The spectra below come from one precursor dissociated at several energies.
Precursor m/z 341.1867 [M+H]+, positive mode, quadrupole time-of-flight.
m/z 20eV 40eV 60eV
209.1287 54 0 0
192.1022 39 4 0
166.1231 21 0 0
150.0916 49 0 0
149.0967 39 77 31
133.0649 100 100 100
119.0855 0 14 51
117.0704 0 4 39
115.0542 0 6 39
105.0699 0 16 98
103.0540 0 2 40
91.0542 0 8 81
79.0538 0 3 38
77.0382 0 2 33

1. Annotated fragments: 209.1287 C11H17N2O2+; 192.1022 C11H14NO2+; 166.1231 C10H16NO+; 150.0916 C9H12NO+; 149.0967 C10H13O+; 133.0649 C9H9O+; 119.0855 C9H11+; 117.0704 C9H9+
2. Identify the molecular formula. C20H24N2O3
3. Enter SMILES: c1cccc2c1C(NC(=O)NCCc1cc(C)ccc1OC)C(O)C2
